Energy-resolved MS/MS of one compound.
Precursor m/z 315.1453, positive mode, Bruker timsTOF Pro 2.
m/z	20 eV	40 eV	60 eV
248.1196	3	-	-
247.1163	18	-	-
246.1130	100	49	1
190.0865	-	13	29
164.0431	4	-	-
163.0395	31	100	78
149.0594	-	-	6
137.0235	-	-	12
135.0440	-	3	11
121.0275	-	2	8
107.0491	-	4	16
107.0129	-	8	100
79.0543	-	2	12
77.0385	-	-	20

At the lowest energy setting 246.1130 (C14H16NO3+) is the base peak; at the highest, 107.0129 (C6H3O2+) is.
ADDUCT: [M+H]+
FRAGMENTS: 246.1130 C14H16NO3+, 190.0865 C11H12NO2+, 163.0395 C9H7O3+, 137.0235 C7H5O3+, 135.0440 C8H7O2+, 107.0491 C7H7O+, 107.0129 C6H3O2+, 79.0543 C6H7+
FORMULA: C16H18N4O3
SMILES: O=C(c1cccc2c1OCCO2)N1CCCC1Cn1ccnn1
